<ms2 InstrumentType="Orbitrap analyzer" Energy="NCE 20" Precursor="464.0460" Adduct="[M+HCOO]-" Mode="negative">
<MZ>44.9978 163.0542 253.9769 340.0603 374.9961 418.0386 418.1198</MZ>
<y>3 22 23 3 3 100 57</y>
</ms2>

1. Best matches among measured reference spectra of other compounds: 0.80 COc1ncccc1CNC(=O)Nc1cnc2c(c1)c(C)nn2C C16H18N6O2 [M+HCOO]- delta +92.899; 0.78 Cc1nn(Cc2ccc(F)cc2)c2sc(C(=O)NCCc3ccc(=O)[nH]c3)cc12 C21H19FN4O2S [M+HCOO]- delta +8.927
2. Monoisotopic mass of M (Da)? 419.0473
3. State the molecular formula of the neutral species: C16H19Cl2N3O4S
4. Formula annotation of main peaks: 418.0386 C16H18Cl2N3O4S-, 163.0542 C5H11N2O2S-
5. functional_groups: amide, sulfonamide, benzene ring, piperazine, aryl chloride
6. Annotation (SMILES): CS(=O)(=O)N1CCN(C(=O)CNC(=O)C=Cc2ccc(Cl)c(Cl)c2)CC1
